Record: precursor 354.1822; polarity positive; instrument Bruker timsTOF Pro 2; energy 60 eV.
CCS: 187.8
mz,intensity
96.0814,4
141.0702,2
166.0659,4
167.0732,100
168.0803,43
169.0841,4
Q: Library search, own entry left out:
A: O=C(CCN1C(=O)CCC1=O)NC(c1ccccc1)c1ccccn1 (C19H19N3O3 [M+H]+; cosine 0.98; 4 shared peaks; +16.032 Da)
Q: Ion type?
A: [M+H]+
Q: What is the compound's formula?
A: C20H23N3O3
Q: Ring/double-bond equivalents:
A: 11
Q: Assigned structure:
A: NC(=O)CC1(O)CCCN(C(=O)c2cccc(Nc3ccccc3)c2)C1
